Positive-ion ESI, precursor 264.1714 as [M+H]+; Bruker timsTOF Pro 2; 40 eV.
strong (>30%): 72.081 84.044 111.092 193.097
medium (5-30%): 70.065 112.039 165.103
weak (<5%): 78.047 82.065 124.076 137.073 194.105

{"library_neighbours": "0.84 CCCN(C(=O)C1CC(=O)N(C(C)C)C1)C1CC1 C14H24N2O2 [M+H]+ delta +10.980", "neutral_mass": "263.1634", "formula": "C14H21N3O2", "diagnostic_ions": "70.065 = pyrrolinium (proline/pyrrolidine immonium)", "smiles": "O=C1CC(C(=O)N(CCC#N)C2CC2)CN1C(C)C"}
